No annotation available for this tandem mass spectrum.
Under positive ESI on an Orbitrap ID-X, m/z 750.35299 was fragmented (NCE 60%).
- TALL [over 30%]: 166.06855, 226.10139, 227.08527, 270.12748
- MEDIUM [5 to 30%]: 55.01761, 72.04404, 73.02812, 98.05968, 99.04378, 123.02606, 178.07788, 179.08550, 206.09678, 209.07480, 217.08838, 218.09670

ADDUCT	[M+H]+
NEUTRAL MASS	749.3458
PRECURSOR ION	C39H52N5O8S+
FRAGMENTS	226.10139 C10H16N3OS+, 206.09678 C15H12N+, 179.08550 C14H11+, 166.06855 C9H12NS+, 123.02606 C7H7S+, 99.04378 C5H7O2+, 73.02812 C3H5O2+, 55.01761 C3H3O+
FORMULA	C39H51N5O8S
RDBE	17
GROUPS	amide; urea; thioether; benzene ring; alkyne
SMILES	O=C(CCCCC1SCC2NC(=O)NC21)NCCOCCOCCOCCOCCC(=O)NCCC(=O)N1Cc2ccccc2C#Cc2ccccc21
NAME	DBCO-PEG4-Biotin
